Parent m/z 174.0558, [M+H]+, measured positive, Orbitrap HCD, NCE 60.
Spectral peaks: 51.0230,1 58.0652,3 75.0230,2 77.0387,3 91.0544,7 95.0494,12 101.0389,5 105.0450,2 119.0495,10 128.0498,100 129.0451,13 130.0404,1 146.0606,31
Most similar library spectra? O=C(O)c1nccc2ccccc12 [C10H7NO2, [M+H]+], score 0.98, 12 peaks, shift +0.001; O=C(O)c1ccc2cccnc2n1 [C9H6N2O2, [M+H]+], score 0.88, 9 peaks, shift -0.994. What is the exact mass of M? 173.0477. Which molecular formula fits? C10H7NO2. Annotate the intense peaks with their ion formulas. 146.0606 C9H8NO+, 128.0498 C9H6N+. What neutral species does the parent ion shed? CO (carbon monoxide) to 146.0606, CH2O2 (formic acid (or H2O + CO)) to 128.0498. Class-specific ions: 77.0387 = phenyl. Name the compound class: Quinoline carboxylic acids. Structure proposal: c1cc(C(=O)O)nc2ccccc12. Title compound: Quinoline-2-carboxylic acid.
